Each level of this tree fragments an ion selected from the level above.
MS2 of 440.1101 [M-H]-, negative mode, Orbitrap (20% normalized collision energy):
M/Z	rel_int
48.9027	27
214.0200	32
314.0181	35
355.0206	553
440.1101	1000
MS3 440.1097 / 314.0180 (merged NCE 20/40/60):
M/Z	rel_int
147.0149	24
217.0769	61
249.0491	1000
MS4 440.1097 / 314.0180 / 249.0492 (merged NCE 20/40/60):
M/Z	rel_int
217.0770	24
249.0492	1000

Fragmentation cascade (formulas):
C22H22N3O3S2-, minus C7H12NO gives C15H10N2O2S2-, minus HO2S gives C15H9N2S-
Q: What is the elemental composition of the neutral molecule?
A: C22H23N3O3S2
Q: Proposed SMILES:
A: O=C(CSc1nc(-c2ccccc2)[nH]c1S(=O)(=O)c1ccccc1)N1CCCCC1
